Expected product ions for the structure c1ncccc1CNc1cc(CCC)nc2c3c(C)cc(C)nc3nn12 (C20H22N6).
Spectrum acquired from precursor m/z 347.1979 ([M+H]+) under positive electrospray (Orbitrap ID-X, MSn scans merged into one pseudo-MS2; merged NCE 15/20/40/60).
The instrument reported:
TALL (30-100%): 227.1166 [C12H13N5+] 347.1977 [C20H23N6+]
MEDIUM (5-30%): 92.0493 [C6H6N+] 186.0901 187.0978 215.1292 226.1089 [C12H12N5+] 240.1244 [C13H14N5+]
